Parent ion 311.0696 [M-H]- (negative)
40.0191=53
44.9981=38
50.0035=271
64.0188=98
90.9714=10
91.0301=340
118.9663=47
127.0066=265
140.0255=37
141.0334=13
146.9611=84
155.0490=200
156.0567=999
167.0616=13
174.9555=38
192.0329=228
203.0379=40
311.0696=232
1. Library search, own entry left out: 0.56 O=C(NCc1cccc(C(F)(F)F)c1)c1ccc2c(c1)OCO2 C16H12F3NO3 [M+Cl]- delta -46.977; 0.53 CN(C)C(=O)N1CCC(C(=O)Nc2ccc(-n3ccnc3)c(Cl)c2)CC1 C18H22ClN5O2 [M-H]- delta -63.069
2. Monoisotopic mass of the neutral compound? 312.0778
3. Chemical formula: C16H13ClN4O
4. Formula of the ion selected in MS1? C16H12ClN4O-
5. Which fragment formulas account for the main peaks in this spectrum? 192.0329 C9H7ClN3-, 156.0567 C9H6N3-, 155.0490 C9H5N3-, 140.0255 C8H2N3-, 91.0301 C5H3N2-, 64.0188 C4H2N-
6. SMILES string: Cc1c(C(=O)Nc2ccccc2)cnn1-c1cccnc1Cl
7. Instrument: Orbitrap ID-X, MSn scans merged into one pseudo-MS2
8. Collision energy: stepped or merged NCE 20/30/40/60
